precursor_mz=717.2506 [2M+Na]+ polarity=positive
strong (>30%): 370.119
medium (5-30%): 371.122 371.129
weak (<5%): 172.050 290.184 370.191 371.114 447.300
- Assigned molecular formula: C17H21N3O3S
- Annotate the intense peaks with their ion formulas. 370.119 C17H21N3NaO3S+
- Instrument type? Bruker timsTOF Pro 2
- CE: 40 eV
- CCS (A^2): 274.7
